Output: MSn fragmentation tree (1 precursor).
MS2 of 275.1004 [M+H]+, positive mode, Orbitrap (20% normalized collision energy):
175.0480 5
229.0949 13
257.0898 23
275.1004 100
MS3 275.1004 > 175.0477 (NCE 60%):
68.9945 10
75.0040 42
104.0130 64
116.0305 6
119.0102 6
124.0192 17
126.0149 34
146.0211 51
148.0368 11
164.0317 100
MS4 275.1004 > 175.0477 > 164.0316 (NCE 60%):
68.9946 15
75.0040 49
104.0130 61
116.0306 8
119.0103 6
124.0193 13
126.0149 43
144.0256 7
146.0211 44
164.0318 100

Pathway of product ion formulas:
C12H14F3N2O2+ -(C5H8O2)-> C7H6F3N2+
Formula	C12H13F3N2O2
Smiles	O=C(O)C1CCN(c2ccc(C(F)(F)F)cn2)CC1
